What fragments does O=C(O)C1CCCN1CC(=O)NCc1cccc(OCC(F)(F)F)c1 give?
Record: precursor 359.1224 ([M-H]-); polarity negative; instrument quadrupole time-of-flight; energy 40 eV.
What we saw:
mz,intensity,formula
110.062,21,
126.056,100,C6H8NO2-
127.088,22,C6H11N2O-
135.026,38,
162.036,29,C9H5FNO-
275.121,34,
293.112,29,C12H16F3N2O3-
295.126,78,C15H17F2N2O2-
CCS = 178.1
